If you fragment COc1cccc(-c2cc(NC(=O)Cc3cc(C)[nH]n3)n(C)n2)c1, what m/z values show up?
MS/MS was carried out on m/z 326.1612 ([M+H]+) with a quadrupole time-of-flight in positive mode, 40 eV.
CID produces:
83.024;40 / 95.061;489 / 97.076;58 / 148.077;37 / 161.095;72 / 163.087;23 / 173.071;25 / 189.090;299 / 204.114;1000 / 215.069;222 / 230.093;786
Ion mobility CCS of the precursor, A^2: 185.1
